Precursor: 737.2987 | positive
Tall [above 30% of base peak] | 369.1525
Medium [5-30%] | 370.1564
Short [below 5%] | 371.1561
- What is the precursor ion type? [2M+H]+
- Predicted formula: C20H18F2N4O
- Instrument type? Bruker timsTOF Pro 2
- CE: 40 eV
- Collision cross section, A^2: 271.6
